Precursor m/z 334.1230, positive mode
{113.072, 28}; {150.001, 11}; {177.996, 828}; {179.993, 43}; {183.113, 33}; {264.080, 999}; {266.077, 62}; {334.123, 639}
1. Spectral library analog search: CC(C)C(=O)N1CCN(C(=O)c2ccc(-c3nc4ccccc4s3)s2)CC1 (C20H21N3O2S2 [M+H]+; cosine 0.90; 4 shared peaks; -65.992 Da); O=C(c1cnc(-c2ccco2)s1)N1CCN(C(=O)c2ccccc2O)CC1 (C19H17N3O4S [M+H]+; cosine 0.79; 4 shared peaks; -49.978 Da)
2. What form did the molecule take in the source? [M+H]+
3. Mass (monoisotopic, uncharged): 333.1147
4. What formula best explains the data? C16H19N3O3S
5. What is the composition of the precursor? C16H20N3O3S+
6. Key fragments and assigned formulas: 264.080 C12H14N3O2S+; 183.113 C9H15N2O2+; 177.996 C8H4NO2S+
7. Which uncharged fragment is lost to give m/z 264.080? C4H6O
8. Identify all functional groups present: amide; piperazine; furan; thiazole
9. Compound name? 1-{4-[2-(furan-2-yl)-1,3-thiazole-5-carbonyl]piperazin-1-yl}-2-methylpropan-1-one
10. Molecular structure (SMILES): CC(C)C(=O)N1CCN(C(=O)c2cnc(-c3ccco3)s2)CC1
11. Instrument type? Bruker timsTOF Pro 2
12. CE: 20 eV
13. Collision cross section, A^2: 177.1
